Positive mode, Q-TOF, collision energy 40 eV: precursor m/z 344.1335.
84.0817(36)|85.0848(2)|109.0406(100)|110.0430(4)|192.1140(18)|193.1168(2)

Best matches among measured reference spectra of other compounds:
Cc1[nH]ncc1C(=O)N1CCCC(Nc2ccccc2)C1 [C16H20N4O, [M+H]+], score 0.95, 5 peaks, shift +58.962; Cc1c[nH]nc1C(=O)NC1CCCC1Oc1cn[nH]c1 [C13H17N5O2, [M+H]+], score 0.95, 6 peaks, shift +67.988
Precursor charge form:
[M+H]+
Neutral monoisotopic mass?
343.1256
Formulas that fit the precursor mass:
C14H16F3N5O2 (+1.8 ppm), C18H24Cl2FN (-2.2 ppm), C12H27ClN3O2PS (+3.5 ppm), C14H21F4NO2S (+9.6 ppm); 59 CHNOPSFCl formulas within 10 ppm
Based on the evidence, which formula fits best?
C14H16F3N5O2
Product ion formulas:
84.0817 C5H10N+
List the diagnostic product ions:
84.0817 = tetrahydropyridinium (piperidine type)
Degrees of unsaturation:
8
Detected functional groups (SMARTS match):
amide, piperidine, pyrazole, trifluoromethyl
Output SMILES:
Cc1cc(C(=O)N2CCCCC2c2nnc(CC(F)(F)F)o2)[nH]n1
Name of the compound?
1-(3-methyl-1H-pyrazole-5-carbonyl)-2-[5-(2,2,2-trifluoroethyl)-1,3,4-oxadiazol-2-yl]piperidine
